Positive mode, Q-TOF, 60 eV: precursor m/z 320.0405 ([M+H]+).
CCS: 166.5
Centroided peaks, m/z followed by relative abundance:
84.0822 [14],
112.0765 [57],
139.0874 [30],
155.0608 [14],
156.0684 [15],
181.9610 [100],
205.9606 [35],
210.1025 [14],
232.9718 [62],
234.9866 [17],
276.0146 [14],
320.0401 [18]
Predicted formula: C14H14BrN3O. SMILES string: Brc1ccc(-c2nccc(N3CCOCC3)n2)cc1.
